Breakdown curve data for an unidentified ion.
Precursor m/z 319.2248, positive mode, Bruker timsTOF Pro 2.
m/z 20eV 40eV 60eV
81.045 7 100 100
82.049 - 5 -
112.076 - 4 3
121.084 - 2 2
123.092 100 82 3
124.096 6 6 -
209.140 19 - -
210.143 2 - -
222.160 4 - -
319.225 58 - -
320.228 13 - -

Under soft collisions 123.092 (C7H11N2+) leads; under hard collisions 81.045 (C4H5N2+) leads.
Question: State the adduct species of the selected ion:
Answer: [M+H]+
Question: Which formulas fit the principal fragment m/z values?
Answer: 209.140 C10H17N4O+; 123.092 C7H11N2+; 81.045 C4H5N2+
Question: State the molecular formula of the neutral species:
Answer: C16H26N6O
Question: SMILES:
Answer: CC(C)n1cncc1CN1CCCC(O)(Cc2nncn2C)C1
